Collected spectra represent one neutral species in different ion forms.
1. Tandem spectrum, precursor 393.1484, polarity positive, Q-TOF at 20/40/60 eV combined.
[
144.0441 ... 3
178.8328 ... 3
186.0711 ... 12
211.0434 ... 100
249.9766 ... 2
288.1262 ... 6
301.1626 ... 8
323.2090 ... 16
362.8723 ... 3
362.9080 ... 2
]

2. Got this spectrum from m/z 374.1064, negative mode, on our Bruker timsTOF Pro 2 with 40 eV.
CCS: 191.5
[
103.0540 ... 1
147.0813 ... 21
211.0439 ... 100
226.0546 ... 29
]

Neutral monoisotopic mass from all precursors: 375.1146 from 393.1484 as [M+NH4]+, 375.1137 from 374.1064 as [M-H]-.
Q: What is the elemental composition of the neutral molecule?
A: C19H21NO5S
Q: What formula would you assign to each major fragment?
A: from the [M+NH4]+ precursor, 211.0434 C10H11O3S+
Q: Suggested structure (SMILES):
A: CC1(C)Cc2cc(S(=O)(=O)NC(Cc3ccccc3)C(=O)O)ccc2O1
